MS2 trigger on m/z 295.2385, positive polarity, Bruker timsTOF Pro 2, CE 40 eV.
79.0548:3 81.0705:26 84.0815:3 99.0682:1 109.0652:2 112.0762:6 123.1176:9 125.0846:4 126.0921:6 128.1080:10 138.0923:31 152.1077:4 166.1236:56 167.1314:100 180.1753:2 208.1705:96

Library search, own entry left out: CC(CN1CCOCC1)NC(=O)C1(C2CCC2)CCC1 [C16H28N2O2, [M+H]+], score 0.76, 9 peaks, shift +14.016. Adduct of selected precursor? [M+H]+. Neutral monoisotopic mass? 294.2307. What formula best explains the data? C17H30N2O2. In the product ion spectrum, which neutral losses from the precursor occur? C4H9NO (morpholine) to 208.1705. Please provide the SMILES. C=CCC1(C(=O)NC(C)CN2CCOCC2)CCCCC1.
